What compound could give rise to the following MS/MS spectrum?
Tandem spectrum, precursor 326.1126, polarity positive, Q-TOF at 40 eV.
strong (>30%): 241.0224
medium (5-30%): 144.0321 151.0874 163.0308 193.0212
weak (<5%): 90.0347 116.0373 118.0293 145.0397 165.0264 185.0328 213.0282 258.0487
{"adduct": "[M+H]+", "precursor_ion": "C15H15F3N3O2+", "fragments": "241.0224 C10H4F3N2O2+, 193.0212 C9H3F2N2O+, 144.0321 C8H4N2O+", "formula": "C15H14F3N3O2", "smiles": "CC1(CNC(=O)c2cccc(-c3noc(C(F)(F)F)n3)c2)CC1"}
